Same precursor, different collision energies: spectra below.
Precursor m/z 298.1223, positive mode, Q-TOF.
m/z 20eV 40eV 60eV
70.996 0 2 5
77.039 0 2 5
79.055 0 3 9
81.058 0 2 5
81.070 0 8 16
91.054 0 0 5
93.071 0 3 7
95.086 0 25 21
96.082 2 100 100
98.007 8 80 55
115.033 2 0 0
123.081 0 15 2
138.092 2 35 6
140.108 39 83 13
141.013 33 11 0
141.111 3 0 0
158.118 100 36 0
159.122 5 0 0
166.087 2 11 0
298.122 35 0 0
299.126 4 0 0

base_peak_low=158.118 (C8H16NO2+); base_peak_high=96.082 (C6H10N+)
Adduct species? [M+H]+. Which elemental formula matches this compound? C13H19N3O3S. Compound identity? 3-(1-{[(1,3-thiazol-4-yl)methyl]carbamoyl}piperidin-3-yl)propanoic acid. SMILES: O=C(O)CCC1CCCN(C(=O)NCc2cscn2)C1.
